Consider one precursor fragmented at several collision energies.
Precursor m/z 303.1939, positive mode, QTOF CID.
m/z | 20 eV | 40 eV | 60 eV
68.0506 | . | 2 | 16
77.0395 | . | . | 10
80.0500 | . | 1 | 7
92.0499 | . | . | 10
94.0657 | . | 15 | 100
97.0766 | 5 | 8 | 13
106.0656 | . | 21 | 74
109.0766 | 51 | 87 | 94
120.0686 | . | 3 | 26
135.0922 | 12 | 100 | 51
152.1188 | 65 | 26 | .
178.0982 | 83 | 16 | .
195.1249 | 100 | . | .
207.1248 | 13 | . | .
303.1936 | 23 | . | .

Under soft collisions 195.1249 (C9H15N4O+) leads; under hard collisions 94.0657 (C6H8N+) leads.
1. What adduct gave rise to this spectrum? [M+H]+
2. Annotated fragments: 207.1248 C10H15N4O+, 195.1249 C9H15N4O+, 178.0982 C9H12N3O+, 152.1188 C8H14N3+, 135.0922 C8H11N2+, 120.0686 C7H8N2+, 109.0766 C6H9N2+, 106.0656 C7H8N+
3. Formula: C15H22N6O
4. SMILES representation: Cc1n[nH]c(C)c1CNC(=O)NCc1cccc(N(C)C)n1
5. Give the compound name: 3-[(3,5-dimethyl-1H-pyrazol-4-yl)methyl]-1-{[6-(dimethylamino)pyridin-2-yl]methyl}urea
